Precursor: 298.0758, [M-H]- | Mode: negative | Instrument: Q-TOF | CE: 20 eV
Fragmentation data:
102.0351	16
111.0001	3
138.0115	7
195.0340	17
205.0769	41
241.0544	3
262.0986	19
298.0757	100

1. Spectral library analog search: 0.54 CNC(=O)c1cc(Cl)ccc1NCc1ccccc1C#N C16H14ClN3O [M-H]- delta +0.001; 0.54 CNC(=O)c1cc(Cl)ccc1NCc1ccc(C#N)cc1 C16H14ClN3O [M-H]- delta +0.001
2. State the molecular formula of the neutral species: C16H14ClN3O
3. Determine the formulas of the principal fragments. 262.0986 C16H12N3O-, 205.0769 C14H9N2-, 195.0340 C9H8ClN2O-, 138.0115 C7H5ClN-, 102.0351 C7H4N-
4. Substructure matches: amide, aniline nitrogen, nitrile, benzene ring, aryl chloride
5. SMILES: CNC(=O)c1ccc(NCc2ccc(C#N)cc2)cc1Cl
